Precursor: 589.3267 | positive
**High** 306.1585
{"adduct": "[2M+Na]+", "formula": "C17H21N3O", "precursor_ion": "C34H42N6NaO2+", "fragments": "306.1585 C17H21N3NaO+", "instrument": "Bruker timsTOF Pro 2", "collision_energy": "20/40/60 eV combined", "ccs": "253.3"}
